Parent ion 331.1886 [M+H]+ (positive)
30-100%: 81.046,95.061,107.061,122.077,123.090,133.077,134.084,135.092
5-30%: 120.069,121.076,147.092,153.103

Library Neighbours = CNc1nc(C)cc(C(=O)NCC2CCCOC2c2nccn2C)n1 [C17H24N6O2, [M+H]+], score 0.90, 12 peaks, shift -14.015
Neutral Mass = 330.1804
Formula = C16H22N6O2
Precursor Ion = C16H23N6O2+
Smiles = CNc1nc(C)cc(C(=O)NCC2CCOC2c2nccn2C)n1
Instrument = Bruker timsTOF Pro 2
Collision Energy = 60 eV
Ccs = 183.2
